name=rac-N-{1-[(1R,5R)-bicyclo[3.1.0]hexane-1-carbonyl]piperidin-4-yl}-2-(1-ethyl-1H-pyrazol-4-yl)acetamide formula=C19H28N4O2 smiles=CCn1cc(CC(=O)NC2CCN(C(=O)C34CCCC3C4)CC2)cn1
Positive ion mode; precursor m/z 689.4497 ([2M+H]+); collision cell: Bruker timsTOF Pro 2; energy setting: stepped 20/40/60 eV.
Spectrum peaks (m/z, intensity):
m/z 345.229 (100) C19H29N4O2+; m/z 109.066 (31) C7H9O+; m/z 241.132 (12); m/z 81.070 (6) C6H9+; m/z 287.175 (5); m/z 119.051 (4) C8H7O+; m/z 84.081 (3) C5H10N+; m/z 237.172 (2) C12H21N4O+
CCS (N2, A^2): 260.0
